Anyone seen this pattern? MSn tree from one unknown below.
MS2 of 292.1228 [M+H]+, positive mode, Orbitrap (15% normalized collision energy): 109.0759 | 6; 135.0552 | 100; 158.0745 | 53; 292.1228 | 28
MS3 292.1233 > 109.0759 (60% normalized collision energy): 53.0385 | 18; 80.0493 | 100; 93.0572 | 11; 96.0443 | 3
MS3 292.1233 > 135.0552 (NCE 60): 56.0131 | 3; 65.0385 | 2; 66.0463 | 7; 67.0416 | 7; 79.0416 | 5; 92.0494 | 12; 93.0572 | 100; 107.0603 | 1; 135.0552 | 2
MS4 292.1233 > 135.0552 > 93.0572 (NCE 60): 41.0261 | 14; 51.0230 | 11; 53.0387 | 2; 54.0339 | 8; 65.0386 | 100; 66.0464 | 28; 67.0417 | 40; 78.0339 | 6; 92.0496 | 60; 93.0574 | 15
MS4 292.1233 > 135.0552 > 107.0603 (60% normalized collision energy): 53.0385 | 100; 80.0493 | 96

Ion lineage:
C13H18N5OS+ -(C7H9N3OS)-> C6H9N2+
C13H18N5OS+ -(C6H11N3S)-> C7H7N2O+ -(CNO)-> C6H7N+
C13H18N5OS+ -(C6H11N3S)-> C7H7N2O+ -(CO)-> C6H7N2+
{"formula": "C13H17N5OS", "smiles": "CC(C)(C)c1nsc(NC(=O)NCc2cccnc2)n1"}
